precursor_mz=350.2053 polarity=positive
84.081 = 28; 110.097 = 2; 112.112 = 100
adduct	[M+H]+
candidate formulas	C17H30F2NO2P (-0.6 ppm), C16H26F3N3O2 (+0.9 ppm), C13H27F4N3O3 (-2.4 ppm), C18H27N3O4 (-6.1 ppm), C15H28FN3O5 (-9.4 ppm); 29 CHNOPSFCl formulas within 10 ppm
formula	C16H26F3N3O2
diagnostic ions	84.081 = tetrahydropyridinium (piperidine type)
smiles	CCN1CCCCC1C(=O)NCC1CCN(C(=O)C(F)(F)F)CC1
instrument	Bruker timsTOF Pro 2
collision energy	60 eV
ccs	172.9
